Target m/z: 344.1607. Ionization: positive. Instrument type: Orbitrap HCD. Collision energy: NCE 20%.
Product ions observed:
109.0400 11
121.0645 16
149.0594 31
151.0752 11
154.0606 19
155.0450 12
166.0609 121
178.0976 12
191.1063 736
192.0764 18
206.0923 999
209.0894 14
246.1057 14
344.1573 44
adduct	[M+H]+
formula	C18H21N3O4
smiles	COc1ccc(OC)c(C2CCCN2C(=O)c2ccnc(OC)n2)c1
